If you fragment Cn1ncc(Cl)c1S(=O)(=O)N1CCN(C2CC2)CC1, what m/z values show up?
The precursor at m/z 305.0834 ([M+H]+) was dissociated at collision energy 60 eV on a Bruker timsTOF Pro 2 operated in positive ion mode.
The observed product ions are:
Strong, 30-100%: 97.0772 [C5H9N2+]
Medium, 5-30%: 84.0820 [C5H10N+] / 125.1084 [C7H13N2+]
Weak, 0-5%: 70.0667 [C4H8N+] / 110.0847 [C6H10N2+] / 111.0929 [C6H11N2+]
